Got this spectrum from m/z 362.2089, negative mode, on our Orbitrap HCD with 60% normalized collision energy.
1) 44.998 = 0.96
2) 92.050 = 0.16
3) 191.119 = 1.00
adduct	[M+HCOO]-
candidate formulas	C18H27N3O2 (+1.2 ppm), C15H28FN3O3 (-2.4 ppm), C16H32NO3P (-4.0 ppm); 7 CHNOPSFCl formulas within 5 ppm
formula	C18H27N3O2
fragments	191.119 C11H15N2O-, 92.050 C6H6N-
smiles	CCCCNC(=O)c1cccc(NC(=O)NC2CCCCC2)c1
